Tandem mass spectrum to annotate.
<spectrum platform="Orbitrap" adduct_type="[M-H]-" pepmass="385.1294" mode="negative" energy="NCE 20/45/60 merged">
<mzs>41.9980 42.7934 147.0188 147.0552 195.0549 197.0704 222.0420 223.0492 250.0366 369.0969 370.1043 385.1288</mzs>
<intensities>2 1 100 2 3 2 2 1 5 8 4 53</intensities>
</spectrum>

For [M-H]- the neutral molecule weighs 385.1294 + 1.0073 = 386.1367.
5 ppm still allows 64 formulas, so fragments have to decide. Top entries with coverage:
C19H22ClF3N2O -1.6 ppm, 95%
C12H16F2N10O3 -2.1 ppm, 99%
C22H18N4O3 -3.1 ppm, 99%
Fragment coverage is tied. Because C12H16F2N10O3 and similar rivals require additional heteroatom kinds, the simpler C22H18N4O3 is chosen (-3.1 ppm; RDBE 16).
Key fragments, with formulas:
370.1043 C21H14N4O3-, loss of a methyl radical (CH3)
369.0969 C21H13N4O3-, loss of CH4
250.0366 C14H6N2O3-, loss of C8H11N2
195.0549 C12H7N2O-, loss of C10H10N2O2
147.0188 C7H3N2O2-, loss of C15H14N2O
Structural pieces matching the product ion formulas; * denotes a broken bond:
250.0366 *C(=O)c1cccc(N2C(=O)c3cccnc3C2=O)c1
147.0188 *N1C(=O)c2cccnc2C1=O
Answer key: N-[4-(dimethylamino)phenyl]-3-(5,7-dioxo-5,7-dihydro-6H-pyrrolo[3,4-b]pyridin-6-yl)benzamide (C22H18N4O3); SMILES CN(C)c1ccc(NC(=O)c2cccc(N3C(=O)c4cccnc4C3=O)c2)cc1
